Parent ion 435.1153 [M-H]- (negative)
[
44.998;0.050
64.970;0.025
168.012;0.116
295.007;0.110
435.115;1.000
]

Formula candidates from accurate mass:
C21H25ClN2O4S (+0.5 ppm), C24H18F2N2O4 (-2.0 ppm), C30H16N2O2 (+3.2 ppm); 132 CHNOPSFCl formulas within 5 ppm
From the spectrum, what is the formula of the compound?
C21H25ClN2O4S
Elemental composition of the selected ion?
C21H24ClN2O4S-
Inferred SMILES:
O=C(COc1ccc(S(=O)(=O)NCc2ccccc2)cc1Cl)N1CCCCCC1
Annotated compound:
4-[2-(1-azepanyl)-2-oxoethoxy]-N-benzyl-3-chlorobenzenesulfonamide
MS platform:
Orbitrap ID-X
Energy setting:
20% (normalized)
